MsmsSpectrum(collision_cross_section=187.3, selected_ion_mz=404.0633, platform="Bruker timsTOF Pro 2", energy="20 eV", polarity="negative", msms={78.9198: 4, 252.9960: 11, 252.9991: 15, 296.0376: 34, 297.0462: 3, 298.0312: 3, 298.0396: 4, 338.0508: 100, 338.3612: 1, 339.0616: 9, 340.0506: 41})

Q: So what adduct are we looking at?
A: [M+HCOO]-
Q: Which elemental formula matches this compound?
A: C14H19BrFN3O2
Q: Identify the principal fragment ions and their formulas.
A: 338.0508 C14H17BrN3O2-; 296.0376 C12H15BrN3O-; 78.9198 Br-
Q: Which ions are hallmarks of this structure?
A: 78.9198 = bromide
Q: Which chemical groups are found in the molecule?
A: amide; tertiary amine; benzene ring; aryl fluoride; aryl bromide
Q: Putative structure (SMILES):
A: CC(=O)NCCNC(=O)CN(C)Cc1cc(Br)ccc1F
Q: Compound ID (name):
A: 2-{[(5-bromo-2-fluorophenyl)methyl](methyl)amino}-N-(2-acetamidoethyl)acetamide
